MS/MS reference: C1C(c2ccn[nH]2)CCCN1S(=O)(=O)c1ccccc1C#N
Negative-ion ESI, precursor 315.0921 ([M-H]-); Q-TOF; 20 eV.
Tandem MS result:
251.1307 999
315.0926 734 C15H15N4O2S-
182.0723 433
165.9968 358 C7H4NO2S-
181.0075 144 C7H5N2O2S-
102.0355 125 C7H4N-
121.0766 76 C7H9N2-
117.0454 73 C7H5N2-
